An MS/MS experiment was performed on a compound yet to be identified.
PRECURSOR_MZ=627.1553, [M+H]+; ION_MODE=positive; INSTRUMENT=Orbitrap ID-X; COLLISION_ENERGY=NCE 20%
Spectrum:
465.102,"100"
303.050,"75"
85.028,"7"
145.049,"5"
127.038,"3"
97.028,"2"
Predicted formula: C27H30O17. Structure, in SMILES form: O=c1c(OC2OC(CO)C(O)C(O)C2O)c(-c2ccc(O)cc2)oc2c(OC3OC(CO)C(O)C(O)C3O)c(O)cc(O)c12. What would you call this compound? Linocinamarin. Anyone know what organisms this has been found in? Rhodiola rosea.
